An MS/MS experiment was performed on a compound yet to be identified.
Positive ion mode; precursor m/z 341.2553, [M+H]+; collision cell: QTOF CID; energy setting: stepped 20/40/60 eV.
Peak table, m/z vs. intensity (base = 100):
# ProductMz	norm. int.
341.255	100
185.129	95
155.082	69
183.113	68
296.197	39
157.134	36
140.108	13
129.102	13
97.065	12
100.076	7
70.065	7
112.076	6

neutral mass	340.2474
precursor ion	C17H33N4O3+
fragments	296.197 C15H26N3O3+, 185.129 C9H17N2O2+, 183.113 C9H15N2O2+, 157.134 C8H17N2O+, 155.082 C7H11N2O2+, 140.108 C8H14NO+, 129.102 C6H13N2O+, 97.065 C6H9O+
neutral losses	C2H7N (dimethylamine or ethylamine) to 296.197
diagnostic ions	100.076 = methylene-morpholinium, 70.065 = pyrrolinium (proline/pyrrolidine immonium)
formula	C17H32N4O3
rdbe	4
groups	tertiary amine, urea, morpholine, pyrrolidine
smiles	CN(C)C1(CNC(=O)N2CCC(N3CCOCC3)C2)CCOCC1
